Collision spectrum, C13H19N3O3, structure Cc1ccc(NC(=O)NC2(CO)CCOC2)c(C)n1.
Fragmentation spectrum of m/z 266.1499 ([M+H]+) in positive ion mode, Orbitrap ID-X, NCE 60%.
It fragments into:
Product m/z: 80.050 94.066 96.081 121.077 123.092 149.072
rel_int: 4 2 5 21 17 100
